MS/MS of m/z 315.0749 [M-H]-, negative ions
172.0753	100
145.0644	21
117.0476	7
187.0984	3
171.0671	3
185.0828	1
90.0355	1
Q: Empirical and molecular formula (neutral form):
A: C15H16N4S2
Q: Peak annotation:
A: 187.0984 C10H11N4-, 172.0753 C9H8N4-, 145.0644 C8H7N3-
Q: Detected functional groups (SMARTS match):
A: aniline nitrogen, thioether, benzene ring, thiophene
Q: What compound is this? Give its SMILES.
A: CSc1ccc(CNc2cccc(-c3n[nH]c(C)n3)c2)s1
Q: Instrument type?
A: Bruker timsTOF Pro 2
Q: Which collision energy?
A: 40 eV
Q: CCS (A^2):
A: 177.4
